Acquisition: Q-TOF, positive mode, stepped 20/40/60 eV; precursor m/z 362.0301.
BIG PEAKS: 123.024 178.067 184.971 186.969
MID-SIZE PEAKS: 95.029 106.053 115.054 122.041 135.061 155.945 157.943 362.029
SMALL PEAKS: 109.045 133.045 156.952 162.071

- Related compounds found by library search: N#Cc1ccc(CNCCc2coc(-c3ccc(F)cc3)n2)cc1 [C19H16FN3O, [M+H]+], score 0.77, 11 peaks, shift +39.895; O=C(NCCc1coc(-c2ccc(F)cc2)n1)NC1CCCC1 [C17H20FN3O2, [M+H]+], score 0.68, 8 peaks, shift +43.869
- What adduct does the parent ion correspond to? [M+H]+
- Which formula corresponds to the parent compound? C16H13BrFN3O
- Assigned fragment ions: 184.971 C6H6BrN2+, 178.067 C10H9FNO+, 155.945 C5H3BrN+, 109.045 C7H6F+, 106.053 C6H6N2+, 95.029 C6H4F+
- Detected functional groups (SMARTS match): benzene ring, pyridine, aryl fluoride, aryl bromide
- Which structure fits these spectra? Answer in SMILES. Fc1ccc(-c2nc(CCNc3cncc(Br)c3)co2)cc1
- Best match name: 5-bromo-N-{2-[2-(4-fluorophenyl)-1,3-oxazol-4-yl]ethyl}pyridin-3-amine
